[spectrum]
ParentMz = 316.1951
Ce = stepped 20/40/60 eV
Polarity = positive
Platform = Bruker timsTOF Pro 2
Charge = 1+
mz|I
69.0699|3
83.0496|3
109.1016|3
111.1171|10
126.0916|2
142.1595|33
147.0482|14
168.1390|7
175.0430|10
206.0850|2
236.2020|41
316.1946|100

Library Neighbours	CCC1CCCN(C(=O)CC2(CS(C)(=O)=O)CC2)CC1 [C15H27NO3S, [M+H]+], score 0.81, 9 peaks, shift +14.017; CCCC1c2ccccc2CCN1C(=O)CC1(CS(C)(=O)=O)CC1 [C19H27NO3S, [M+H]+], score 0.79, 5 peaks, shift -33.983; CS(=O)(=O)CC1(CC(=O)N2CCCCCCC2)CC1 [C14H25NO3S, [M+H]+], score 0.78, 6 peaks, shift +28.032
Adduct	[M+H]+
Formula	C16H29NO3S
Precursor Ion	C16H30NO3S+
Fragments	236.2020 C15H26NO+; 175.0430 C7H11O3S+; 168.1390 C10H18NO+; 147.0482 C6H11O2S+; 142.1595 C9H20N+; 111.1171 C8H15+; 69.0699 C5H9+
Rdbe	3
Smiles	CC1CCC(CN(C)C(=O)CC2(CS(C)(=O)=O)CC2)CC1
